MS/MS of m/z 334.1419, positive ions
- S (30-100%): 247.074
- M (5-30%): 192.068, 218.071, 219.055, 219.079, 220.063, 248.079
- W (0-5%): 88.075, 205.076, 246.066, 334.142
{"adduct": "[M]+", "candidate_formulas": "C9H24F2N6OS2 (+1.0 ppm), C19H18N4O2 (-1.6 ppm), C9H24FN4O6P (+2.1 ppm), C12H15FN10O (+3.0 ppm), C16H24F2O3S (+3.1 ppm); 29 CHNOPSFCl formulas within 5 ppm", "formula": "C19H18N4O2", "fragments": "246.066 C15H8N3O+, 220.063 C14H8N2O+, 219.055 C14H7N2O+, 218.071 C14H8N3+, 192.068 C13H8N2+, 88.075 C4H10NO+", "class": "Organoheterocyclic compounds > Indoles and derivatives > Hydroxyindoles", "smiles": "N#Cc1ccc2[nH]c(O)c(-c3ccc(CN4CCOCC4)cn3)c2c1", "instrument": "Orbitrap ID-X", "collision_energy": "stepped or merged NCE 20/30/60"}
